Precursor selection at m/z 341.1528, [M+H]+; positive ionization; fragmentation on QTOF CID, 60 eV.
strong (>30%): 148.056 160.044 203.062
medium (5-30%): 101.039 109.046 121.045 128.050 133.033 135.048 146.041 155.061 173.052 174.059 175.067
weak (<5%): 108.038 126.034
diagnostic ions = 109.046 = fluorobenzyl
formula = C17H17FN6O
groups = amide, benzene ring, pyrazole, aryl fluoride
smiles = Cc1cc(F)ccc1-n1ccc(C(=O)NCc2nncn2C2CC2)n1
name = N-[(4-cyclopropyl-4H-1,2,4-triazol-3-yl)methyl]-1-(4-fluoro-2-methylphenyl)-1H-pyrazole-3-carboxamide
